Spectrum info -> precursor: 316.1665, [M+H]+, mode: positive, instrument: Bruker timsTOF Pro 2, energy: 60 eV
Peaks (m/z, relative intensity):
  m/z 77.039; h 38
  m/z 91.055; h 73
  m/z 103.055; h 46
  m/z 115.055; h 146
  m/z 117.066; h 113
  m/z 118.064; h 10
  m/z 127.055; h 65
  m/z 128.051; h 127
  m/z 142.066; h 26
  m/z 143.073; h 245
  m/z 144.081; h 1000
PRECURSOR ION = C17H22N3O3+
FORMULA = C17H21N3O3
SMILES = NC(=O)C1CC(OC)CN1C(=O)Cn1c(C)cc2ccccc21
